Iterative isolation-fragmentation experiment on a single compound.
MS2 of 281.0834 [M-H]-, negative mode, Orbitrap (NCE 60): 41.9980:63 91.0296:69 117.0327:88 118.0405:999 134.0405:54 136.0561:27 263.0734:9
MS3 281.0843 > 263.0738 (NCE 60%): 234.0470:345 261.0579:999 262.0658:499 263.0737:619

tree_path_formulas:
C15H10FN4O- -(H2O)-> C15H8FN4-
What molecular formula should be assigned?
C15H11FN4O
Q: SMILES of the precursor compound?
O=C(c1ccnc2nc[nH]c12)N1CCc2ccc(F)cc21
